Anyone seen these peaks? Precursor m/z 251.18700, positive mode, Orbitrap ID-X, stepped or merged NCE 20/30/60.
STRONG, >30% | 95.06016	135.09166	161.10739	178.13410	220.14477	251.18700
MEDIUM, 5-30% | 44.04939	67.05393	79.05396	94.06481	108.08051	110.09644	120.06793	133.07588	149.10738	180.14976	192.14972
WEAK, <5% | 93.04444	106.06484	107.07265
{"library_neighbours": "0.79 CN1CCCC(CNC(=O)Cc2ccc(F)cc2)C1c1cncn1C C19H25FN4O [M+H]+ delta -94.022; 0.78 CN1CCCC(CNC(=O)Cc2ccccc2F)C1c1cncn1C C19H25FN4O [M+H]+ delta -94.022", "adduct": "[M+H]+", "formula": "C13H22N4O", "precursor_ion": "C13H23N4O+", "fragments": "220.14477 C12H18N3O+; 192.14972 C11H18N3+; 178.13410 C10H16N3+; 161.10739 C10H13N2+; 149.10738 C9H13N2+; 135.09166 C8H11N2+; 110.09644 C7H12N+; 95.06016 C5H7N2+", "rdbe": "5", "smiles": "C1CCC(CNC(C)=O)C(c2cnn(C)c2)N1C"}
